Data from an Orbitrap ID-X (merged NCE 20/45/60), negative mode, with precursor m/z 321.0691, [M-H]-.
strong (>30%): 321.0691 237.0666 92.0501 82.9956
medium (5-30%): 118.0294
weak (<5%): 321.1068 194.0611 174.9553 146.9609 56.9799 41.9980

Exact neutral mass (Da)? 322.0776. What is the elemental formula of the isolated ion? C18H13N2O2S-. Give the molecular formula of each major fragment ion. 237.0666 C14H9N2O2-, 92.0501 C6H6N-, 82.9956 C4H3S-. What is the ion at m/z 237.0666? C14H9N2O2-. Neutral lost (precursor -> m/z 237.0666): C4H4S. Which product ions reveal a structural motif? 41.9980 = cyanate. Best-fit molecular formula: C18H14N2O2S. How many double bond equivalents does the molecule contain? 13. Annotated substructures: amide, benzene ring, thiophene. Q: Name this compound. N-[4-(phenylcarbamoyl)phenyl]thiophene-2-carboxamide. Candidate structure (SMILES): O=C(Nc1ccccc1)c1ccc(NC(=O)c2cccs2)cc1.
